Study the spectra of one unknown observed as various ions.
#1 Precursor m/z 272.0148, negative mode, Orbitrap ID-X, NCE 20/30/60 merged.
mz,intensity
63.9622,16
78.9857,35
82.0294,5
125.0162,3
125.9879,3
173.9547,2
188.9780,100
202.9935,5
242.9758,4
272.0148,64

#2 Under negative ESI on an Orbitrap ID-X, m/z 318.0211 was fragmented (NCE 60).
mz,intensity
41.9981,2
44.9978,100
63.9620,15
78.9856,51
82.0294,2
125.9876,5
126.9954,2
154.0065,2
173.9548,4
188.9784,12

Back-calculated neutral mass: 273.0221 from 272.0148 as [M-H]-, 273.0229 from 318.0211 as [M+HCOO]-.
formula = C11H12ClNO3S
fragments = from the [M+HCOO]- precursor, 188.9784 C7H6ClO2S-; 173.9548 C6H3ClO2S-; 78.9856 CH3O2S-; 63.9620 O2S-
smiles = Clc1ccc(C(=O)NC2CC2)cc1S(C)(=O)=O
name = 4-chloro-N-cyclopropyl-3-methanesulfonylbenzamide
